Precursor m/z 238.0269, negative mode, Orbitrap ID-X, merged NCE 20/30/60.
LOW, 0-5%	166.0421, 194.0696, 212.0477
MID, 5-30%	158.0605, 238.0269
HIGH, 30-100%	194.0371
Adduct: [M-H]-
Neutral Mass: 239.0349
Formula: C11H10ClNO3
Neutral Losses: CO2 (carbon dioxide) to 194.0371
Smiles: O=C(O)c1ccc(Cl)c(N2CCCC2=O)c1
